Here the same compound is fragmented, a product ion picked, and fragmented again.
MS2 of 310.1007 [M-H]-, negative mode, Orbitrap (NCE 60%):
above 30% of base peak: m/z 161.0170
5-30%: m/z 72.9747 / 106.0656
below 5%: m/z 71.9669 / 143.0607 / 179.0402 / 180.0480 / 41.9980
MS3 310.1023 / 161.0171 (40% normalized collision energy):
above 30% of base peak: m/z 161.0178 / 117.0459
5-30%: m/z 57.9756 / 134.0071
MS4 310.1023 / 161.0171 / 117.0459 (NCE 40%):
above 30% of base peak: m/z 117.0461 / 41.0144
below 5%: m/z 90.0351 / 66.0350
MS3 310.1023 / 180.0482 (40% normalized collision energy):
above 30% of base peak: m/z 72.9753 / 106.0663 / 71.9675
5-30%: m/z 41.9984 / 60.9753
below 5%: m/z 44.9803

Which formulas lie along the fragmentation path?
C17H16N3OS-, minus C9H11NO gives C8H5N2S-, minus CS gives C7H5N2-
C17H16N3OS-, minus C8H6N2 gives C9H10NOS-
1. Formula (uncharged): C17H17N3OS
2. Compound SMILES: Cc1ccc(NC(=O)CSCc2nc3ccccc3[nH]2)cc1
